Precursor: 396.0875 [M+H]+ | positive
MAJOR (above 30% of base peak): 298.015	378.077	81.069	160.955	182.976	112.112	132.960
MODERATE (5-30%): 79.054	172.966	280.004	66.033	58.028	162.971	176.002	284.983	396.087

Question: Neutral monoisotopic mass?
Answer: 395.0803
Question: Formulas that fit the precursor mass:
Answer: C13H24ClF2NO4S2 (-0.3 ppm), C18H19Cl2N3O3 (-0.3 ppm), C12H17N3O12 (-2.5 ppm), C10H16ClFN9O3P (+4.0 ppm); 84 CHNOPSFCl formulas within 5 ppm
Question: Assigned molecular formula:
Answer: C18H19Cl2N3O3
Question: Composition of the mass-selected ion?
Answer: C18H20Cl2N3O3+
Question: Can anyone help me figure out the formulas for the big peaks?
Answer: 378.077 C18H18Cl2N3O2+; 298.015 C12H10Cl2N3O2+; 81.069 C6H9+
Question: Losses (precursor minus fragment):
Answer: H2O (water) to 378.077
Question: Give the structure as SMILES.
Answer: CN(CC1(O)CCCC1)C(=O)c1ccc(Oc2cccc(Cl)c2Cl)nn1
Question: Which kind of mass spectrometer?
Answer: Orbitrap ID-X
Question: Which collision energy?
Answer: merged NCE 15/20/60
